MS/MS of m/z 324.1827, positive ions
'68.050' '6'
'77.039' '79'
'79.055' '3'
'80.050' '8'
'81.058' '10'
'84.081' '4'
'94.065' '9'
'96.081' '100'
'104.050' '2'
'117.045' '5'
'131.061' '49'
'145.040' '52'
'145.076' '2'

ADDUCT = [M+H]+
FORMULA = C18H21N5O
FRAGMENTS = 145.040 C8H5N2O+; 96.081 C6H10N+; 77.039 C6H5+
DIAGNOSTIC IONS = 84.081 = tetrahydropyridinium (piperidine type), 77.039 = phenyl
SMILES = c1ccc(-c2noc(CCN3CCCC(n4ccnc4)C3)n2)cc1
INSTRUMENT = Bruker timsTOF Pro 2
COLLISION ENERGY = 60 eV
CCS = 171.4
